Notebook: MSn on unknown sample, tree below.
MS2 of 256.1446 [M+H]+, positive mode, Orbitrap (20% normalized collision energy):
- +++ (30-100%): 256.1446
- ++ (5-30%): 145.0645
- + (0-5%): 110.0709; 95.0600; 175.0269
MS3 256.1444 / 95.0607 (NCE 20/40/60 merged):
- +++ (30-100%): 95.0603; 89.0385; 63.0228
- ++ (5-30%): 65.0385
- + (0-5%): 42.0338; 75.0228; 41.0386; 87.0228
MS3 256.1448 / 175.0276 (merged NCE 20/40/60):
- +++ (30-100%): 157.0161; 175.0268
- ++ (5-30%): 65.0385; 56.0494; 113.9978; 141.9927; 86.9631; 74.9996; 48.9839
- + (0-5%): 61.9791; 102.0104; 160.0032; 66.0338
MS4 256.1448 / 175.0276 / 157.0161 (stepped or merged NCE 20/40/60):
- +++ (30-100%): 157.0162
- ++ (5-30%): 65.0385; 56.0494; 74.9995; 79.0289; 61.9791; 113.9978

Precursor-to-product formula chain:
C15H18N3O+, minus C10H11NO gives C5H7N2+
{"formula": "C15H17N3O", "smiles": "Cc1n[nH]c(C)c1NC(=O)c1ccc2c(c1)CCC2"}
